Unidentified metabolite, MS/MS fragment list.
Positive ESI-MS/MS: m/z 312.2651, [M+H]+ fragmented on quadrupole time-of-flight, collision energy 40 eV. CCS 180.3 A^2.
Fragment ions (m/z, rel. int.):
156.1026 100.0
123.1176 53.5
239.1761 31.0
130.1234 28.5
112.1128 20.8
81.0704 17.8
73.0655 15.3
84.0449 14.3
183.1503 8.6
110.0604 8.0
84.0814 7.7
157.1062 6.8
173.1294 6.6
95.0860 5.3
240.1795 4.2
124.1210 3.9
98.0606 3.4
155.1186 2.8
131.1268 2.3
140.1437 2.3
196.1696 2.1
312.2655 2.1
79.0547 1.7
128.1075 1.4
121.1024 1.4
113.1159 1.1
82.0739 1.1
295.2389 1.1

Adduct [M+H]+ -> M = 312.2651 - 1.0073 = 311.2578 Da
4 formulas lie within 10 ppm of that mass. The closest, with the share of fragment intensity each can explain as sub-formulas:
C17H33N3O2 +1.8 ppm, 95%
C10H30FN9O +6.7 ppm, 23%
C15H32F3N3 +9.6 ppm, 0%
C12H31F2N7 -9.9 ppm, 1%
Discriminating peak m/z 156.1026: C17H33N3O2 explains as C8H14NO2+; C10H30FN9O has no candidate.
Going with C17H33N3O2 here - most fragments fit it, +1.8 ppm off, RDBE 3.
Explaining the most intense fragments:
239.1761 C13H23N2O2+, loss of C4H11N
183.1503 C10H19N2O+, loss of C7H15NO
156.1026 C8H14NO2+, loss of C9H20N2
130.1234 C7H16NO+, loss of C10H18N2O
123.1176 C9H15+, loss of C8H19N3O2
112.1128 C7H14N+, loss of C10H20N2O2
84.0449 C4H6NO+, loss of C13H28N2O
81.0704 C6H9+, loss of C11H25N3O2
73.0655 C4H9O+, loss of C13H25N3O
Annotated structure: 2,2,6-trimethyl-N-(2,2,6,6-tetramethylpiperidin-4-yl)morpholine-4-carboxamide (C17H33N3O2), CC1CN(C(=O)NC2CC(C)(C)NC(C)(C)C2)CC(C)(C)O1
